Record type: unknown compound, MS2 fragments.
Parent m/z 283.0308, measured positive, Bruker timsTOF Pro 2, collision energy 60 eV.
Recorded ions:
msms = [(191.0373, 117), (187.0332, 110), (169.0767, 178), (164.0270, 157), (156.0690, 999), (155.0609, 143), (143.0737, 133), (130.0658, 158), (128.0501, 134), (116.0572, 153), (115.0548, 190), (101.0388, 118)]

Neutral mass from [M+H]+: 283.0308 - 1.0073 = 282.0235 Da.
Within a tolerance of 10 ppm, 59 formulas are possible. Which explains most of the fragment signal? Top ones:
C8H12FN2O4PS -1.5 ppm, 100%
C12H11ClN2O2S +1.9 ppm, 100%
C11H11N2O3PS +2.6 ppm, 100%
The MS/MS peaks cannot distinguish C12H11ClN2O2S from C11H11N2O3PS. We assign C12H11ClN2O2S (+1.9 ppm error, RDBE 8).
Sub-formulas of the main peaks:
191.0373 C10H8ClN2+, loss of C2H4O2S
187.0332 C10H7N2S+, loss of C2H5ClO2
156.0690 C10H8N2+, loss of C2H4ClO2S
155.0609 C10H7N2+, loss of C2H5ClO2S
The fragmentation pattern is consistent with Cc1c(Cl)cccc1-n1ccnc1SCC(=O)O, formula C12H11ClN2O2S.
